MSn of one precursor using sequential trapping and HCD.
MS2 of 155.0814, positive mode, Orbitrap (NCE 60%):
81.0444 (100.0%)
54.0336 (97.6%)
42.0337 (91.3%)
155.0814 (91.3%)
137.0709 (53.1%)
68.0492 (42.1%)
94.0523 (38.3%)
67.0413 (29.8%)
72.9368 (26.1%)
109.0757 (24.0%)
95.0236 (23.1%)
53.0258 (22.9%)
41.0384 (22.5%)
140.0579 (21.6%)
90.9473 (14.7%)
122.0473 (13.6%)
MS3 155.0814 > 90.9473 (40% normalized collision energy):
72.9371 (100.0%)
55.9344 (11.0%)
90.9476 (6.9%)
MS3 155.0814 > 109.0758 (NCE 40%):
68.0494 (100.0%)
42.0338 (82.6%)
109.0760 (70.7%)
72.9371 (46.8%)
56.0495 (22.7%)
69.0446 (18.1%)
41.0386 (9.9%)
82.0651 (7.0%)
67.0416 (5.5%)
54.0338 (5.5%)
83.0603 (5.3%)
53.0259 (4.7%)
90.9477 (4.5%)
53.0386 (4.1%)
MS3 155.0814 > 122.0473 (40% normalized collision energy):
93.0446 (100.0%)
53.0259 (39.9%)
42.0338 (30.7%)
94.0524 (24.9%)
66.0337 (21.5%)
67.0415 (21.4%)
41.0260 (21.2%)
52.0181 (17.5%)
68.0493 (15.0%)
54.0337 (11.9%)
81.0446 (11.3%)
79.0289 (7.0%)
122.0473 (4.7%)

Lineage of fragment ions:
C7H11N2O2+ -(CH2O2)-> C6H9N2+
C7H11N2O2+ -(CH5O)-> C6H6N2O+
{"adduct": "[M+H]+", "formula": "C7H10N2O2", "smiles": "CCc1cc(C(=O)O)nn1C"}
